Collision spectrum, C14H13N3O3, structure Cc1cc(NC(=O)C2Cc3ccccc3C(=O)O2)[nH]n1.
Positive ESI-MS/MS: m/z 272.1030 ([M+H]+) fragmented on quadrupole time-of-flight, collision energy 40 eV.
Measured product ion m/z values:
strong (>30%): 91.055 [C7H7+] 116.050 [C8H6N+] 119.050 [C8H7O+] 124.051 [C5H6N3O+] 128.050 [C9H6N+] 131.050 [C9H7O+] 133.029 [C8H5O2+] 144.045 [C9H6NO+] 157.029 [C10H5O2+] 212.083 [C12H10N3O+]
medium (5-30%): 89.040 [C7H5+] 96.056 [C4H6N3+] 98.072 [C4H8N3+] 101.040 [C8H5+] 103.055 [C8H7+] 129.035 [C9H5O+] 157.077 171.092 185.072 226.098 [C13H12N3O+]
